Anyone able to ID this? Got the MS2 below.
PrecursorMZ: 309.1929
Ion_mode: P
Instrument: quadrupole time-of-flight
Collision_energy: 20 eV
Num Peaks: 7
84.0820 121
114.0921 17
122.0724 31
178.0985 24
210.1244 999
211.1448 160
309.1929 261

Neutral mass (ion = [M+H]+): 309.1929 - 1.0073 = 308.1856 Da.
Within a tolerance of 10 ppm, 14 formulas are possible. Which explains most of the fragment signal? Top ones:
C12H25FN4O4 -1.2 ppm, 100%
C15H24N4O3 +2.5 ppm, 100%
C13H29N2O4P -2.8 ppm, 88%
C10H25ClN8O +5.3 ppm, 100%
C9H25N8O2P +5.9 ppm, 100%
Parsimony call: C15H24N4O3 (+2.5 ppm, RDBE 6) beats C12H25FN4O4, which covers the fragments equally but needs more heteroatom kinds.
Main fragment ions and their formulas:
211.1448 C11H19N2O2+, loss of C4H6N2O
210.1244 C10H16N3O2+, loss of C5H9NO
122.0724 C6H8N3+, loss of C9H17NO3
84.0820 C5H10N+, loss of C10H15N3O3
Cleavage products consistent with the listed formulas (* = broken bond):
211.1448 *CN1CC(OC)CC1C(=O)N1CCCC1
210.1244 *C1CC(OC)CN1Cc1noc(CC)n1
This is 5-ethyl-3-{[(2S,4S)-4-methoxy-2-(pyrrolidine-1-carbonyl)pyrrolidin-1-yl]methyl}-1,2,4-oxadiazole (C15H24N4O3): C1(C(=O)N2CCCC2)CC(OC)CN1Cc1noc(CC)n1
